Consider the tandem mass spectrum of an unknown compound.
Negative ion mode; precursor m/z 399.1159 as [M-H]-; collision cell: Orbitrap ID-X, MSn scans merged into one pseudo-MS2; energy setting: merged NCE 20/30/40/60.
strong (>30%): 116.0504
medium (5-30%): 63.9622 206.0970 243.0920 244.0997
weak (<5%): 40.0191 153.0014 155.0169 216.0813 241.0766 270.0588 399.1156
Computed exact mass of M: 400.1245
Molecular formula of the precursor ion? C24H19N2O2S-
Predicted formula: C24H20N2O2S
SMILES: O=S(=O)(Cc1ccccc1)N1C=Cc2ccccc2C1c1c[nH]c2ccccc12
So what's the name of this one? IBR2
